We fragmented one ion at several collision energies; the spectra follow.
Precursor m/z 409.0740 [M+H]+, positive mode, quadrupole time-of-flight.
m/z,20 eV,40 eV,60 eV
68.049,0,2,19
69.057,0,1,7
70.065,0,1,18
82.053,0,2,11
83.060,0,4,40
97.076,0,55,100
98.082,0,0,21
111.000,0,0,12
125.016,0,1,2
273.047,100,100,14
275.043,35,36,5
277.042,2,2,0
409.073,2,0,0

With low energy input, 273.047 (C11H14ClN2O2S+) is the prominent product ion; with high energy input, 97.076 (C5H9N2+) is.
Main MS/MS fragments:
273.047 C11H14ClN2O2S+, 111.000 C6H4Cl+, 97.076 C5H9N2+, 83.060 C4H7N2+, 82.053 C4H6N2+, 70.065 C4H8N+, 68.049 C4H6N+
Molecular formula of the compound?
C17H17ClN4O4S
Structure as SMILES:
O=S(=O)(c1ccccc1Cl)N1CCN(Cc2nc(-c3ccco3)no2)CC1
